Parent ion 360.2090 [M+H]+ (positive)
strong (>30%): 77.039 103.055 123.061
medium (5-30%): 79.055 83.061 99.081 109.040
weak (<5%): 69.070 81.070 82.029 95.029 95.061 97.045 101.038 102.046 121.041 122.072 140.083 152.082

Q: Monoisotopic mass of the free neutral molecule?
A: 359.2009
Q: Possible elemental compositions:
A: C15H29F4N3S (-0.3 ppm), C20H26FN3O2 (+2.3 ppm), C20H29N3OS (-3.9 ppm), C15H29N5O3S (+7.3 ppm), C18H25F4N3 (+9.1 ppm); 42 CHNOPSFCl formulas within 10 ppm
Q: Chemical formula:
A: C20H26FN3O2
Q: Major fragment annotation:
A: 123.061 C8H8F+; 103.055 C8H7+; 77.039 C6H5+
Q: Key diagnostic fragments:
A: 77.039 = phenyl
Q: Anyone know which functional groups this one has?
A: amide; benzene ring; pyrazole; aryl fluoride
Q: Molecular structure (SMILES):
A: Cc1c(C(=O)N(C)C(C)c2ccccc2F)cnn1CC1CCOCC1
Q: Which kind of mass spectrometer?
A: Bruker timsTOF Pro 2
Q: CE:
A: 60 eV
Q: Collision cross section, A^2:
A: 189.6
